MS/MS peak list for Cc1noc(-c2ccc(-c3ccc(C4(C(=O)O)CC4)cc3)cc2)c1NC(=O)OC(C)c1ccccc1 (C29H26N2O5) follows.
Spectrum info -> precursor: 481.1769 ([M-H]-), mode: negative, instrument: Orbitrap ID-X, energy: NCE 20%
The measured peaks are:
MZ=315.113|INT=100.0
MZ=314.105|INT=35.3
MZ=246.092|INT=22.4
MZ=288.126|INT=21.9
MZ=291.089|INT=20.0
MZ=481.176|INT=18.3
MZ=359.102|INT=16.3
MZ=121.065|INT=11.3
MZ=316.120|INT=10.9
MZ=320.092|INT=7.9
MZ=287.118|INT=6.4
MZ=437.185|INT=6.4
MZ=247.099|INT=5.9
MZ=272.107|INT=5.4
MZ=300.089|INT=3.5
MZ=65.998|INT=2.7
